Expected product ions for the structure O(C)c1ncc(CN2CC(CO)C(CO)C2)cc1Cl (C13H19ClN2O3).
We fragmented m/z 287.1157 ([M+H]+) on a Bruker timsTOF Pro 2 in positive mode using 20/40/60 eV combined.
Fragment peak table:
87.0001	31
112.0762	2
114.9951	6
128.0268	5
156.0218	100
287.1163	42
